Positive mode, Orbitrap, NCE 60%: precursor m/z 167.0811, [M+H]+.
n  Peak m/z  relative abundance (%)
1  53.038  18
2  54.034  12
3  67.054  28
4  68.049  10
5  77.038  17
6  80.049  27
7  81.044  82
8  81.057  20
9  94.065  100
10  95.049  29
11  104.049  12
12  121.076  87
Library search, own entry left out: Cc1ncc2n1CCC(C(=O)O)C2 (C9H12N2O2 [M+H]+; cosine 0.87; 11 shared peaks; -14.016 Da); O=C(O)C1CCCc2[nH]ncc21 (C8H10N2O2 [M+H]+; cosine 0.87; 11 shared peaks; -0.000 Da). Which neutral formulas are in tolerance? C8H10N2O2 (-2.4 ppm). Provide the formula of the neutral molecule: C8H10N2O2. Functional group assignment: carboxylic acid, pyrazole. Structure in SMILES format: O=C(O)C1CCc2cn[nH]c2C1. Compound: 4,5,6,7-tetrahydro-1H-indazole-6-carboxylic acid.
